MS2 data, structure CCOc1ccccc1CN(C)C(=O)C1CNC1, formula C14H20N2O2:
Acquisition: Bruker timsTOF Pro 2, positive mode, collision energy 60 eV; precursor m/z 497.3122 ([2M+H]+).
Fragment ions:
79.055 <20> <C6H7+>
91.055 <387> <C7H7+>
105.070 <25> <C8H9+>
107.050 <83> <C7H7O+>
107.086 <160> <C8H11+>
117.070 <40> <C9H9+>
135.081 <999> <C9H11O+>
161.060 <66> <C10H9O2+>
Ion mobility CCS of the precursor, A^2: 224.4
